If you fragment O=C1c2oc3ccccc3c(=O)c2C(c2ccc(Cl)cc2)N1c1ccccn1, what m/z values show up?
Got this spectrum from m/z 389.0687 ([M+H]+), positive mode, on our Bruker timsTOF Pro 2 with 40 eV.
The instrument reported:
78.0346	68	C5H4N+
121.0404	100	C6H5N2O+
149.0163	31
157.0401	165
215.0378	75	C12H8ClN2+
234.0674	77
234.0792	20	C15H10N2O+
241.0526	176
249.0664	999	C15H9N2O2+
267.0217	66	C16H8ClO2+
269.0454	149
277.0616	351	C16H9N2O3+
333.0792	22	C20H14ClN2O+
361.0748	308	C21H14ClN2O2+
389.0694	104	C22H14ClN2O3+
CCS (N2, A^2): 189.4
